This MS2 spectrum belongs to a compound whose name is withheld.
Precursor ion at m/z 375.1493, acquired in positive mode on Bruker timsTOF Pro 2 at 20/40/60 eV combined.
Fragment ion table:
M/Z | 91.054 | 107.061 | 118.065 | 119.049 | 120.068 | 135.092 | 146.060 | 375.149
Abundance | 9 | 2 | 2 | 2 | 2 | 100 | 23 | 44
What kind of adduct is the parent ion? [M+H]+. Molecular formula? C18H22N4O3S. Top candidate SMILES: COc1ccc(CN(Cc2cn3c(n2)CCCC3)S(C)(=O)=O)cc1C#N.
